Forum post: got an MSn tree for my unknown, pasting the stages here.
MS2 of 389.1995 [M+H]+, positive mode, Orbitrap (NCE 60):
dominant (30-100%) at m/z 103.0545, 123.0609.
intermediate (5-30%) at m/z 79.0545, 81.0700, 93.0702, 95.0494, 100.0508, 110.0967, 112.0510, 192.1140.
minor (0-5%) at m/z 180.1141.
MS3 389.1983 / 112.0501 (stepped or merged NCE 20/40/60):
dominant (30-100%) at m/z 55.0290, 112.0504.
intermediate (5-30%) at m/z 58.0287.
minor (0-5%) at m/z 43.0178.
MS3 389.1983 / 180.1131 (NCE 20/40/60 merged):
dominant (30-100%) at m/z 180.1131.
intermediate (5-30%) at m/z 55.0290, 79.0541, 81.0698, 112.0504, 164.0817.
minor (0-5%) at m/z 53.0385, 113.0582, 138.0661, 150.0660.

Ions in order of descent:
C20H26FN4O3+, minus C16H20FNO2 gives C4H6N3O+
C20H26FN4O3+, minus C11H12FNO2 gives C9H14N3O+
1. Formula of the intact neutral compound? C20H25FN4O3
2. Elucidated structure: Cn1c(C2C(C3CC3)CCN2C(=O)COCCc2cccc(F)c2)n[nH]c1=O
